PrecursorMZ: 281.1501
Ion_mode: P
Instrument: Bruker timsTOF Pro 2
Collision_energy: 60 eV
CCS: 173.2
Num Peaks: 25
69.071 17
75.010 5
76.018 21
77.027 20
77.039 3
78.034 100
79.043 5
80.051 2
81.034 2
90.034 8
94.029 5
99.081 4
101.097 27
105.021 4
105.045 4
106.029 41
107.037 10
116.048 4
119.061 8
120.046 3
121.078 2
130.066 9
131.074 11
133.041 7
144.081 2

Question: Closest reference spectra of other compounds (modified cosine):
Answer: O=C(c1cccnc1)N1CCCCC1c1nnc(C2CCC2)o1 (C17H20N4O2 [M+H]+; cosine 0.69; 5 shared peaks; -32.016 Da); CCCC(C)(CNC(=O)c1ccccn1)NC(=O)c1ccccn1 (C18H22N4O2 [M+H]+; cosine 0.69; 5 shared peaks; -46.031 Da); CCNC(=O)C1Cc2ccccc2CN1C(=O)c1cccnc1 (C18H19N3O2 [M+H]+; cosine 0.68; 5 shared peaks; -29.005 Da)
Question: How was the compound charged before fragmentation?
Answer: [M+H]+
Question: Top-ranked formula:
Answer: C14H20N2O4
Question: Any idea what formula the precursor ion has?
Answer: C14H21N2O4+
Question: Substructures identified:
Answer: carboxylic acid; amide; methoxy; pyridine
Question: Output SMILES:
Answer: COC(CNC(=O)c1ccnc(C(=O)O)c1)C(C)(C)C
Question: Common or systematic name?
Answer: 4-[(2-methoxy-3,3-dimethylbutyl)carbamoyl]pyridine-2-carboxylic acid
